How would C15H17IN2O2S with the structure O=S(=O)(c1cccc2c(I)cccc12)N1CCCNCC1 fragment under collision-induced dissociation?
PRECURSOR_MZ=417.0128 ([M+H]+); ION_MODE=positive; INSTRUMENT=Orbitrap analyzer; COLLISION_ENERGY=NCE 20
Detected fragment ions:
30-100%: 119.0855; 120.0888; 417.0151 [C15H18IN2O2S+]
5-30%: 99.0917 [C5H11N2+]; 121.0923
